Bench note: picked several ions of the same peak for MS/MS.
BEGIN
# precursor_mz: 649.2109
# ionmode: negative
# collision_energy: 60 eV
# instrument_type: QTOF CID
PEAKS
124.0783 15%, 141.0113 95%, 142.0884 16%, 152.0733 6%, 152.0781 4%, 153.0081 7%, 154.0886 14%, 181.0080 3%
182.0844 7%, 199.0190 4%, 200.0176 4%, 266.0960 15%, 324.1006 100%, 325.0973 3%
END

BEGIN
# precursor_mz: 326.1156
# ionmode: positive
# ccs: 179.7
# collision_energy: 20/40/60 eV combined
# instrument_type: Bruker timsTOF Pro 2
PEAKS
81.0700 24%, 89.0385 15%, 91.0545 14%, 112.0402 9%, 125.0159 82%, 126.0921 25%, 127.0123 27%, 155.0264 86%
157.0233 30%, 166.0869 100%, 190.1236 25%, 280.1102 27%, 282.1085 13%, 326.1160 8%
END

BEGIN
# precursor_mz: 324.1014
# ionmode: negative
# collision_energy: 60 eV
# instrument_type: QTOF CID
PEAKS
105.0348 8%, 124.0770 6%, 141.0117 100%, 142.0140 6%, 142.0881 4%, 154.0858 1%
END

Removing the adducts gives 325.1091 from 649.2109 as [2M-H]-, 325.1083 from 326.1156 as [M+H]+, 325.1087 from 324.1014 as [M-H]-.
{"formula": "C16H20ClNO4", "fragments": "from the [2M-H]- precursor, 324.1006 C16H19ClNO4-; 266.0960 C14H17ClNO2-; 142.0884 C7H12NO2-; 141.0113 C7H6ClO-; 124.0783 C7H10NO-", "smiles": "Cc1cc(Cl)ccc1OCC(=O)NC1CCC(C(=O)O)CC1", "name": "4-[2-(4-chloro-2-methylphenoxy)acetamido]cyclohexane-1-carboxylic acid"}
